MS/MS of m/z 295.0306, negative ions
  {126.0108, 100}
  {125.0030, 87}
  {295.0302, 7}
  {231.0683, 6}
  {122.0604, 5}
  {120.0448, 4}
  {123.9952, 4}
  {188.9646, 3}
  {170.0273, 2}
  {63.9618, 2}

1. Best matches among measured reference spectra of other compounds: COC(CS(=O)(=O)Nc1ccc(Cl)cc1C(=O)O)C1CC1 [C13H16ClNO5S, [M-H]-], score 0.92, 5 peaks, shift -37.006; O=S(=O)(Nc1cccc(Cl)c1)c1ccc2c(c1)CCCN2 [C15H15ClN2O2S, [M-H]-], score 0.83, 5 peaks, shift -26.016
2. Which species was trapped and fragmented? [M-H]-
3. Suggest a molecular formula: C13H13ClN2O2S
4. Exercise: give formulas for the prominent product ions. 126.0108 C6H5ClN-, 123.9952 C6H3ClN-
5. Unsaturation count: 8
6. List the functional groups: aniline nitrogen, sulfonamide, benzene ring, aryl chloride
7. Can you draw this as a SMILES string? Cc1ccc(S(=O)(=O)Nc2ccc(Cl)cc2)cc1N
8. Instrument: Orbitrap ID-X
9. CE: NCE 60%
